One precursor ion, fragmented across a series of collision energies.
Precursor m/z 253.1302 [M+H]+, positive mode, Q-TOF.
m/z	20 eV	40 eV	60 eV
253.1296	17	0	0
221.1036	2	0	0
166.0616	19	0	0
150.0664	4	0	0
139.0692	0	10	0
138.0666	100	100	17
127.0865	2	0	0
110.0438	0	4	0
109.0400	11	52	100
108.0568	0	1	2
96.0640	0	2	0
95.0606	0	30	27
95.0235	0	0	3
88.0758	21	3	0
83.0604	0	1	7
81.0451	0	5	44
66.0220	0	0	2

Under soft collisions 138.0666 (C6H8N3O+) leads; under hard collisions 109.0400 (C5H5N2O+) leads.
Formula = C11H16N4O3
Smiles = COCCN1CN(C(=O)c2ccnn2C)CC1=O
